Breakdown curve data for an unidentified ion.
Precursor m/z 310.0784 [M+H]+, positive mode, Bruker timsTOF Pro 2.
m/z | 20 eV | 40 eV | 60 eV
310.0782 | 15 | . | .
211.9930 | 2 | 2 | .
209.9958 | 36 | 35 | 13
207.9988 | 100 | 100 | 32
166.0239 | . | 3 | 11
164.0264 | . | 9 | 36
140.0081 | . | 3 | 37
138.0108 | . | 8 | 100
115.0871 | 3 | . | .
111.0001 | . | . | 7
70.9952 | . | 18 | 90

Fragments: 207.9988 C10H7ClNS+
Formula: C14H16ClN3OS
Smiles: CN(C)CC(=O)NCc1cnc(-c2ccc(Cl)cc2)s1
